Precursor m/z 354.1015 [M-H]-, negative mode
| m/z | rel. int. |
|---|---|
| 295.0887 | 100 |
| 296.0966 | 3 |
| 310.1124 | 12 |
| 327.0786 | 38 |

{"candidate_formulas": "C16H21NO6S (-0.5 ppm), C14H15F2N5O4 (-1.2 ppm), C8H21Cl2F2N7O2 (-4.0 ppm); 40 CHNOPSFCl formulas within 5 ppm", "formula": "C16H21NO6S", "rdbe": "7", "groups": "carboxylic acid, methoxy, sulfonamide, benzene ring, piperidine", "name": "2-(4-methoxy-3-{1-oxa-7-azaspiro[3.5]nonane-7-sulfonyl}phenyl)acetic acid", "smiles": "COc1ccc(CC(=O)O)cc1S(=O)(=O)N1CCC2(CCO2)CC1", "instrument": "Orbitrap ID-X", "collision_energy": "NCE 20"}
